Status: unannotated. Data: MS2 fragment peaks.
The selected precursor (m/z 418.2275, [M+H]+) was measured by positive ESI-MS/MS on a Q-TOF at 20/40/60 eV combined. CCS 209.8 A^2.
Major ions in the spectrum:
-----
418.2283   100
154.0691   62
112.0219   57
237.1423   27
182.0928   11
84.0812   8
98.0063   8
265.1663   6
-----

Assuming [M+H]+, what neutral mass results? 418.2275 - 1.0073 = 417.2202 Da.
Formula: C21H31N5O2S, +0.9 ppm, RDBE 9 (one of 84 candidates at 10 ppm).
With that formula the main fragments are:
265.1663 C13H21N4O2+, loss of C8H11NS
237.1423 C13H21N2S+, loss of C8H11N3O2
182.0928 C8H12N3O2+, loss of C13H20N2S
154.0691 C8H12NS+, loss of C13H20N4O2
112.0219 C5H6NS+, loss of C16H26N4O2
98.0063 C4H4NS+, loss of C17H28N4O2
84.0812 C5H10N+, loss of C16H22N4O2S; tetrahydropyridinium (piperidine type)
Pieces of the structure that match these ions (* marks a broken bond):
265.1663 *N1CCCC(n2ncc(N3CCC(O)C3)cc2=O)C1
237.1423 *C1CCCN(Cc2cnc(CC(C)C)s2)C1
182.0928 *n1ncc(N2CCC(O)C2)cc1=O
154.0691 *Cc1cnc(CC(C)C)s1
The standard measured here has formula C21H31N5O2S and structure CC(C)Cc1ncc(CN2CCCC(n3ncc(N4CCC(O)C4)cc3=O)C2)s1.
Remember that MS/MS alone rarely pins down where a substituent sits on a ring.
